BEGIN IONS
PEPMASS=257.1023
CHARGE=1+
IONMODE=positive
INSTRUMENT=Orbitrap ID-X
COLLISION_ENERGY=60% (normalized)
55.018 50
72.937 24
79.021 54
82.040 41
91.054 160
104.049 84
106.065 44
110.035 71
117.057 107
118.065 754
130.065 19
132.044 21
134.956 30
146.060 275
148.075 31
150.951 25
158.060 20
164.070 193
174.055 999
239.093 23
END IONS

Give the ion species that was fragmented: [M+H]+. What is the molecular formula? C13H12N4O2. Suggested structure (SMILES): O=C1CCc2cc(C(=O)Nc3ccn[nH]3)ccc2N1.
